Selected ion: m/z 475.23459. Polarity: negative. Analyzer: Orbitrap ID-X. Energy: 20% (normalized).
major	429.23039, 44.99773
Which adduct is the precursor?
[M+HCOO]-
Based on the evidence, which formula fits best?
C26H30N4O2
Top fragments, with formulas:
429.23039 C26H29N4O2-
Which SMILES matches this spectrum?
NC(=O)C1CCCN(c2ccc(C(=O)N3CCC(c4cc5ccccc5[nH]4)CC3)cc2)C1
